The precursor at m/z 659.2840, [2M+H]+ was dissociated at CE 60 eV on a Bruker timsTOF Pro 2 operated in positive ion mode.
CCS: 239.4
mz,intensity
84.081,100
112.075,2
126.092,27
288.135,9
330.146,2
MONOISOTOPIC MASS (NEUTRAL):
329.1376
Formula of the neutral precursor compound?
C17H19N3O4
Ion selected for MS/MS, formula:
C34H39N6O8+
Main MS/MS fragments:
288.135 C15H18N3O3+, 126.092 C7H12NO+, 84.081 C5H10N+
Which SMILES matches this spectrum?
n1oc(C2(C)CCN(C(C)=O)C2)nc1-c1ccc2c(c1)OCCO2
What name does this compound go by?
1-{3-[3-(2,3-dihydro-1,4-benzodioxin-6-yl)-1,2,4-oxadiazol-5-yl]-3-methylpyrrolidin-1-yl}ethan-1-one
